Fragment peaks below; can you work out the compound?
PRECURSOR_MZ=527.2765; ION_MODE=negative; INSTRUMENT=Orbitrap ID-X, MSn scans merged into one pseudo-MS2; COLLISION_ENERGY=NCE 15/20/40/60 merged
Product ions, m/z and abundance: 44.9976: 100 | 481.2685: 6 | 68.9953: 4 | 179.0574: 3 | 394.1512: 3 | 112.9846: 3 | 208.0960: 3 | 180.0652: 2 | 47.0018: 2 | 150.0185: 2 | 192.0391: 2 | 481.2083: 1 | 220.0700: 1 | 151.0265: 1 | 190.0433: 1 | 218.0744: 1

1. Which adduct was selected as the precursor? [M+HCOO]-
2. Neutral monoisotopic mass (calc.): 482.2781
3. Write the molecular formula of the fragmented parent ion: C29H39N2O7-
4. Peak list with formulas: 481.2685 C28H37N2O5-
5. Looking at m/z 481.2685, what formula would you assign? C28H37N2O5-
6. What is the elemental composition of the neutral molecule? C28H38N2O5
7. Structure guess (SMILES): CCOc1cc(CNC(=O)C2CCCN(C(=O)c3cc(C)cc(C)c3)C2)cc(OCC)c1OCC
